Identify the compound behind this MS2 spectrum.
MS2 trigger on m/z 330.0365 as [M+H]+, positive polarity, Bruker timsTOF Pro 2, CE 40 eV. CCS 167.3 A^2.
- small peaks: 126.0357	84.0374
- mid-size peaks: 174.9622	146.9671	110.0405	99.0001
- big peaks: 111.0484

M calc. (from [M+H]+): 330.0365 - 1.0073 = 329.0292 Da
10 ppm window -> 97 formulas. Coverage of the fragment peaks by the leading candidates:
C9H10F3N3O5S -0.3 ppm, 100%
C14H13ClFNO3S +1.1 ppm, 100%
C14H11Cl2F2N3 -1.8 ppm, 100%
Tied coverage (C14H13ClFNO3S / C14H11Cl2F2N3). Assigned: C14H13ClFNO3S | +1.1 ppm | RDBE 8
Fragment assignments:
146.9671 C5H4ClOS+, loss of C9H10FNO2
110.0405 C6H5FN+, loss of C8H9ClO3S
99.0001 C5H4Cl+, loss of C9H10FNO3S
Annotation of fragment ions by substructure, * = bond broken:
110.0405 *Nc1ccc(F)cc1
Compound: 5-chloro-2-ethoxy-N-(4-fluorophenyl)benzene-1-sulfonamide. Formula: C14H13ClFNO3S. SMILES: CCOc1ccc(Cl)cc1S(=O)(=O)Nc1ccc(F)cc1.
